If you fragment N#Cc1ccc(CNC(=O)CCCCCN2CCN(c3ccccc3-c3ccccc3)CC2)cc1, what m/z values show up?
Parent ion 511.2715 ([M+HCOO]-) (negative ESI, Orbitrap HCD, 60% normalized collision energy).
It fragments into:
mass | Relative intensity
---: | ---:
157.040 | 6
102.034 | 45
44.998 | 100
